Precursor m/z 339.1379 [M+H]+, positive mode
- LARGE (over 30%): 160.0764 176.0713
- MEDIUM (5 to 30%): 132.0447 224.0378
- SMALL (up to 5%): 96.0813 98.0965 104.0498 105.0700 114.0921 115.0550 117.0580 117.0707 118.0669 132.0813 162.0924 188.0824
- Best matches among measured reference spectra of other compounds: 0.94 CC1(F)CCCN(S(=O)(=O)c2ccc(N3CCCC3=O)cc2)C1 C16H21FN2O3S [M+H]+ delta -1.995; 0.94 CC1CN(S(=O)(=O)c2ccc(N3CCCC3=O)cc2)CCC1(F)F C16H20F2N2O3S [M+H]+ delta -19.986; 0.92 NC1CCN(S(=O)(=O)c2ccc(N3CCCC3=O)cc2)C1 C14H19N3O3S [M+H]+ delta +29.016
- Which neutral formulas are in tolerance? C16H22N2O4S (+1.8 ppm), C13H20F2N2O6 (+5.0 ppm), C17H23O5P (+6.8 ppm); 66 CHNOPSFCl formulas within 10 ppm
- So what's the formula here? C16H22N2O4S
- Annotate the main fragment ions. 224.0378 C10H10NO3S+, 160.0764 C10H10NO+, 132.0813 C9H10N+, 132.0447 C8H6NO+, 117.0580 C8H7N+, 115.0550 C9H7+
- Propose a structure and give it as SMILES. O=C1CCCN1c1ccc(S(=O)(=O)N2CCCC(CO)C2)cc1
- Can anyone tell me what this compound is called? 1-(4-{[3-(hydroxymethyl)piperidin-1-yl]sulfonyl}phenyl)pyrrolidin-2-one
- MS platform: Bruker timsTOF Pro 2
- Energy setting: 40 eV
- CCS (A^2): 179.0
